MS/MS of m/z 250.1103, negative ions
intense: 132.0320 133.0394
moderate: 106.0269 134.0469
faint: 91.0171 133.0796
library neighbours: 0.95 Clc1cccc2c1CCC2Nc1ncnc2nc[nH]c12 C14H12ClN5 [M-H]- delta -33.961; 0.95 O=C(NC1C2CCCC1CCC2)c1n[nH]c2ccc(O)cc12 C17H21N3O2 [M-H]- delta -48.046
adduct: [M-H]-
neutral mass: 251.1171
formula: C14H13N5
fragments: 134.0469 C5H4N5-; 133.0394 C5H3N5-; 132.0320 C5H2N5-
diagnostic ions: 134.0469 = deprotonated adenine
rdbe: 11
name: N-(2,3-dihydro-1H-inden-1-yl)-7H-purin-6-amine
smiles: c1ccc2c(c1)CCC2Nc1ncnc2nc[nH]c12
instrument: Bruker timsTOF Pro 2
collision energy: 40 eV
ccs: 169.6
